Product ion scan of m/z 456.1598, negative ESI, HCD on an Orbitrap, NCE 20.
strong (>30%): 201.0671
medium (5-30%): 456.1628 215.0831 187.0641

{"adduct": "[M-H]-", "formula": "C23H27N3O5S", "smiles": "COc1ccc(-c2ccc(=O)n(CCNS(=O)(=O)c3cc(C)c(OC)c(C)c3C)n2)cc1"}
